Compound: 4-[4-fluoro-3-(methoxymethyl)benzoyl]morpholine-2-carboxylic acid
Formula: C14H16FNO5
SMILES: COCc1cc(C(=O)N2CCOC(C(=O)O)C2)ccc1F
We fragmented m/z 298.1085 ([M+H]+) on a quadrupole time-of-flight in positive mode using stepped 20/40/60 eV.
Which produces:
167.051 999
107.030 513
137.040 227
109.045 131
266.083 65
139.056 44
298.109 37
81.014 36
83.030 24
252.105 20
CCS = 165.0
